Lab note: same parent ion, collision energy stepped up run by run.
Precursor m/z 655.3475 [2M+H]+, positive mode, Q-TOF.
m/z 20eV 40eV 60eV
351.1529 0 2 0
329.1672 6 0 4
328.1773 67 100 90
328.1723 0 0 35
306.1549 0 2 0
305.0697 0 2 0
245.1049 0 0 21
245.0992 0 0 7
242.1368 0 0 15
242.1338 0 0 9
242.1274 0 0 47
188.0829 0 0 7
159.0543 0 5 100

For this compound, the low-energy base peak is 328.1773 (C17H22N5O2+) and the high-energy base peak is 159.0543 (C9H7N2O+).
Which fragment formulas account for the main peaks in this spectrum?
328.1773 C17H22N5O2+, 242.1274 C14H16N3O+, 159.0543 C9H7N2O+
Deduce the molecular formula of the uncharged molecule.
C17H21N5O2
In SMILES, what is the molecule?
n12ccc(C)cc1nc(C(=O)N1CCC(N3CCNC3=O)CC1)c2
